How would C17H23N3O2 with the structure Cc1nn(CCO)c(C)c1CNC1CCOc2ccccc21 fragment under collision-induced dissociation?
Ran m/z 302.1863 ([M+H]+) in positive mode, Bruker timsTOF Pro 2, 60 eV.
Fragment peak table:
productMz: [68.0498, 77.0389, 79.0555, 80.0498, 82.0652, 93.0581, 94.0650, 97.0763, 103.0546, 105.0702, 107.0477, 107.0612, 108.0690, 109.0763, 124.0894, 133.0653, 135.0896, 153.1025]
h: [0.163, 0.062, 0.084, 0.038, 0.259, 0.058, 0.077, 0.128, 0.083, 0.265, 0.032, 0.048, 0.173, 1.000, 0.044, 0.086, 0.041, 0.242]
CCS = 166.2
